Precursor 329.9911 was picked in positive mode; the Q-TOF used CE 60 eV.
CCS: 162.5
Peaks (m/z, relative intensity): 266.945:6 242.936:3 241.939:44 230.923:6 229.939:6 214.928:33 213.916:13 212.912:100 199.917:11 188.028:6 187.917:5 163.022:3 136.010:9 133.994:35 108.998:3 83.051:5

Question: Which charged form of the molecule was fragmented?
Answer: [M+H]+
Question: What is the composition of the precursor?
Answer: C11H13BrN3O2S+
Question: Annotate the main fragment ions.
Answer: 241.939 C7H5BrN3S+; 214.928 C6H4BrN2S+; 212.912 C6H2BrN2S+; 136.010 C6H4N2S+; 133.994 C6H2N2S+
Question: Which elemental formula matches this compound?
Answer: C11H12BrN3O2S
Question: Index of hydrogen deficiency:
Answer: 7
Question: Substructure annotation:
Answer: alcohol, aniline nitrogen, thiophene, pyrimidine, aryl bromide
Question: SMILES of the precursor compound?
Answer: OC1(CNc2ncc3scc(Br)c3n2)CCOC1
Question: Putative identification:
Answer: 3-[({7-bromothieno[3,2-d]pyrimidin-2-yl}amino)methyl]oxolan-3-ol
